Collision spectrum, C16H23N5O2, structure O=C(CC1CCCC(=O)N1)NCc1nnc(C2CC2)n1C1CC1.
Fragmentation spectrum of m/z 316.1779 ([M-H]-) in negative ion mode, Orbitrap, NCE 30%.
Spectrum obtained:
41.998[4] | 96.045[5] | 98.061[13] | 137.083[7] | 177.114[8] | 179.093[100] | 195.113[6] | 219.124[46] | 276.146[24] | 316.177[24]
